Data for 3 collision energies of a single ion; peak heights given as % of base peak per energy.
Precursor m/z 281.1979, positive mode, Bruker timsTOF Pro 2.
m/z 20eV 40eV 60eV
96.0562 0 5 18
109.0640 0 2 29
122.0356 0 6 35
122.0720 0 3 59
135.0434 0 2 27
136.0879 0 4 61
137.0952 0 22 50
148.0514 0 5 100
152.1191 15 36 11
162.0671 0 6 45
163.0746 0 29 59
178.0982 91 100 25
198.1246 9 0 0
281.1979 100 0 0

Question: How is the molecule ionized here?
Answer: [M+H]+
Question: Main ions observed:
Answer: 178.0982 C9H12N3O+; 162.0671 C8H8N3O+; 152.1191 C8H14N3+; 136.0879 C7H10N3+; 122.0356 C5H4N3O+; 96.0562 C4H6N3+
Question: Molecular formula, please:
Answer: C14H24N4O2
Question: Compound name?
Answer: 1-(2-tert-butylpyrimidin-5-yl)-3-(1-methoxybutan-2-yl)urea
Question: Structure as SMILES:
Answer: CCC(COC)NC(=O)Nc1cnc(C(C)(C)C)nc1
